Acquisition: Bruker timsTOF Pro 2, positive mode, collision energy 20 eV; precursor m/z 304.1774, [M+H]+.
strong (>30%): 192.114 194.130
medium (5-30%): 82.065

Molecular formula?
C15H21N5O2
Write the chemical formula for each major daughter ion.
194.130 C10H16N3O+, 192.114 C10H14N3O+, 82.065 C5H8N+
Detected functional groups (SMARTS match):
tertiary amine; pyrrolidine
Annotation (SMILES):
CC(C)c1nnc(CN2CCCC2c2noc(C3CC3)n2)o1
